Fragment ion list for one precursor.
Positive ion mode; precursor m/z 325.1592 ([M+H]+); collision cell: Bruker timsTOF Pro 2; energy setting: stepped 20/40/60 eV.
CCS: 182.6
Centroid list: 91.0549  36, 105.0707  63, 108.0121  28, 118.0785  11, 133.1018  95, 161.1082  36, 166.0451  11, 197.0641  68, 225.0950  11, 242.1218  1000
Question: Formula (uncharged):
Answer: C16H24N2O3S
Question: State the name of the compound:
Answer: 1-[2-(4-tert-butylbenzenesulfonyl)ethyl]-3-(prop-2-en-1-yl)urea
Question: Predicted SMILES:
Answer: C(CNC(=O)NCC=C)S(=O)(=O)c1ccc(C(C)(C)C)cc1
